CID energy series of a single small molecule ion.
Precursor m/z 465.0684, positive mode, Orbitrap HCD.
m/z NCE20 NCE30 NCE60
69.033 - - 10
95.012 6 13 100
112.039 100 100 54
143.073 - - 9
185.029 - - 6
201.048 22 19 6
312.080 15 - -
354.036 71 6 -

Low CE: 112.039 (C5H6NO2+) most intense. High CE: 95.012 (C5H3O2+) most intense.
Question: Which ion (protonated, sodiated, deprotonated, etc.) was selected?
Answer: [M+H]+
Question: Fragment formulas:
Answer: 354.036 C17H12N3O2S2+, 312.080 C16H14N3O2S+, 112.039 C5H6NO2+, 95.012 C5H3O2+
Question: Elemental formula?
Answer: C22H16N4O4S2
Question: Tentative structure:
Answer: O=C(NC(=S)Nc1cccc2c(NC(=S)NC(=O)c3ccco3)cccc12)c1ccco1
